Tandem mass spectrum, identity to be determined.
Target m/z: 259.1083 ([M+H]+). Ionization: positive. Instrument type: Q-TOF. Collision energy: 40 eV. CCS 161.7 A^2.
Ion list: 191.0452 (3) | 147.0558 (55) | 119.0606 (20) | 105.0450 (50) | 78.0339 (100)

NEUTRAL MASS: 258.1004
PRECURSOR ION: C14H15N2O3+
FRAGMENTS: 147.0558 C8H7N2O+, 119.0606 C7H7N2+
FORMULA: C14H14N2O3
RDBE: 9
GROUPS: ester, pyridine, pyrimidine
NAME: 3-methylbut-3-en-1-yl 4-oxo-4H-pyrido[1,2-a]pyrimidine-3-carboxylate
SMILES: C=C(C)CCOC(=O)c1cnc2ccccn2c1=O
